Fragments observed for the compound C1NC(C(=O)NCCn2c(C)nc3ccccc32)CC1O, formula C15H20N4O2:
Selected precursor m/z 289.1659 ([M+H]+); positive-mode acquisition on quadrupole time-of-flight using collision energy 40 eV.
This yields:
high (30-100%): [86.0607 [C4H8NO+] / 133.0770 [C8H9N2+]]
mid (5-30%): [72.0450 [C3H6NO+] / 68.0504 [C4H6N+]]
low (0-5%): [92.0503]
CCS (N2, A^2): 163.0
